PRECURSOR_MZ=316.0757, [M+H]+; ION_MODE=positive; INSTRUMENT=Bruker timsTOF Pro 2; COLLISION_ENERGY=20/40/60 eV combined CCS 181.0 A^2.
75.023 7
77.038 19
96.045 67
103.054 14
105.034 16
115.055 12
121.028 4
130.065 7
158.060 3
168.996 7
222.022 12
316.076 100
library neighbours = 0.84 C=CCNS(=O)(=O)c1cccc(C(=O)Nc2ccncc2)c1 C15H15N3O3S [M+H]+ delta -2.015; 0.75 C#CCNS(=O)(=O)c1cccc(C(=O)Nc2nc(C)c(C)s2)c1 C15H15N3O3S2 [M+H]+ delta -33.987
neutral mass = 315.0678
formula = C15H13N3O3S
diagnostic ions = 105.034 = benzoyl, 77.038 = phenyl
rdbe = 11
smiles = c1cnccc1NC(=O)c1cccc(S(=O)(=O)NCC#C)c1
